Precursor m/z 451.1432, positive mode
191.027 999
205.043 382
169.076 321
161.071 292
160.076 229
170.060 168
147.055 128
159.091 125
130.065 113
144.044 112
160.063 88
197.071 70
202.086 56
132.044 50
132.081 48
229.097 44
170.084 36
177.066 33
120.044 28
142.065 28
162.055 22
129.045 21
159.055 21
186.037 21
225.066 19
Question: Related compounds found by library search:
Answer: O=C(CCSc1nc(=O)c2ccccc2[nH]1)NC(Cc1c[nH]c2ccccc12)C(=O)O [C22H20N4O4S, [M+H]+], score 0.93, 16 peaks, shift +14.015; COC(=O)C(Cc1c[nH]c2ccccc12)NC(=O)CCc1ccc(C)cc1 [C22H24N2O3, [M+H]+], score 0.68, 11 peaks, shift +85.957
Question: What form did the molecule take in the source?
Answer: [M+H]+
Question: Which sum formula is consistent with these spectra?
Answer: C23H22N4O4S
Question: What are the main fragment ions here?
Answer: 205.043 C10H9N2OS+; 191.027 C9H7N2OS+; 169.076 C11H9N2+; 161.071 C9H9N2O+; 160.076 C10H10NO+
Question: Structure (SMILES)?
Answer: COC(=O)C(Cc1c[nH]c2ccccc12)NC(=O)CSCc1nc(=O)c2ccccc2[nH]1
Question: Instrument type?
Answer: Orbitrap ID-X
Question: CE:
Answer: 60% (normalized)
